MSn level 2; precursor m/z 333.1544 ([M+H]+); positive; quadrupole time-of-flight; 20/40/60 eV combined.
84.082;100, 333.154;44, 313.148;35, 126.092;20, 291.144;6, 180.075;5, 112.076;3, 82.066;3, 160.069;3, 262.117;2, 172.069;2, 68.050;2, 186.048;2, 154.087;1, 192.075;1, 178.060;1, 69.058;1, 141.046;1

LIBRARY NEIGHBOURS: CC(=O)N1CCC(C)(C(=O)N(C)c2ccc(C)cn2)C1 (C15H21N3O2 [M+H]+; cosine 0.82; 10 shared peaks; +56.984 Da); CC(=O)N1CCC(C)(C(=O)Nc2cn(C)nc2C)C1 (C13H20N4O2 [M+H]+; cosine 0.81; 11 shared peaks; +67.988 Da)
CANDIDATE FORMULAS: C16H23ClF2N2O (+1.3 ppm), C14H19F3N4O2 (+3.4 ppm), C16H20N4O4 (-4.0 ppm), C9H22F2N6O3S (+8.8 ppm); 48 CHNOPSFCl formulas within 10 ppm
FORMULA: C14H19F3N4O2
FRAGMENTS: 313.148 C14H19F2N4O2+, 126.092 C7H12NO+, 84.082 C5H10N+
GROUPS: amide; pyrrolidine; pyrazole; trifluoromethyl
SMILES: FC(F)(F)c1nn(C)c(NC(=O)C2(C)CCN(C(C)=O)C2)c1C
NAME: 1-acetyl-N-[1,4-dimethyl-3-(trifluoromethyl)-1H-pyrazol-5-yl]-3-methylpyrrolidine-3-carboxamide
